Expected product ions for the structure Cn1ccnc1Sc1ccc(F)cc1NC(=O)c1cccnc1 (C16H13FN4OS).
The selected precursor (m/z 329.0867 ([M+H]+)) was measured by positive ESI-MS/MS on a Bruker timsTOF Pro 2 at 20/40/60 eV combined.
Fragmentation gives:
peak_mz,rel_int,ion
71.9906,0.03,
78.0341,0.68,C5H4N+
83.0606,0.03,C4H7N2+
106.0291,0.67,C6H4NO+
113.0171,0.08,C4H5N2S+
279.1043,0.15,
311.0766,0.17,C16H12FN4S+
329.0875,1.00,C16H14FN4OS+
